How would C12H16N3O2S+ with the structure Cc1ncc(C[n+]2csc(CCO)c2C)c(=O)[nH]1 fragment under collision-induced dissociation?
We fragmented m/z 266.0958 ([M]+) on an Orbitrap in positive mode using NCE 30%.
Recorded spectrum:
144.0477(100.0)
123.0552(99.7)
100.0392(8.2)
80.0493(2.4)
